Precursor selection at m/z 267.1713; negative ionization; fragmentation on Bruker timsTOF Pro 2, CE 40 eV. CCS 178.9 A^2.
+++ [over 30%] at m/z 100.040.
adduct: [M-H]-
precursor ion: C14H23N2O3-
formula: C14H24N2O3
groups: carboxylic acid; amide; tertiary amine; piperidine
name: 2-{[2-(decahydroquinolin-1-yl)-2-oxoethyl](methyl)amino}acetic acid
smiles: CN(CC(=O)O)CC(=O)N1CCCC2CCCCC21
